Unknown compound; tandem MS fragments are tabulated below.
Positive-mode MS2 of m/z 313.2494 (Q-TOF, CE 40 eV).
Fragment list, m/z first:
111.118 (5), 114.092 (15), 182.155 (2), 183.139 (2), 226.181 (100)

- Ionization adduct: [M+H]+
- Which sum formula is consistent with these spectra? C17H32N2O3
- Give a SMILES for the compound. CC1(C)CCCCC1C(=O)N(CCO)CCN1CCOCC1
